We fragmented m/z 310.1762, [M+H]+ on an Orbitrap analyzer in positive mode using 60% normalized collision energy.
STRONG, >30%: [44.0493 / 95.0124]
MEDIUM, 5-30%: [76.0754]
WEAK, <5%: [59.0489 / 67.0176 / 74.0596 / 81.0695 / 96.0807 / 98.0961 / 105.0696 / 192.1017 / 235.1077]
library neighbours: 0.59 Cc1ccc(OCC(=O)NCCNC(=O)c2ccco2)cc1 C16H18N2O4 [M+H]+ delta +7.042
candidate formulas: C15H23N3O4 (+0.2 ppm), C15H29ClFNS (-1.3 ppm), C12H24FN3O5 (-3.5 ppm), C9H24N7O3P (+3.6 ppm), C16H24FN3S (+4.6 ppm); 10 CHNOPSFCl formulas within 5 ppm
formula: C15H23N3O4
fragments: 95.0124 C5H3O2+, 76.0754 C3H10NO+, 44.0493 C2H6N+
smiles: COCCNC(=O)NCC1CCN(C(=O)c2ccoc2)CC1
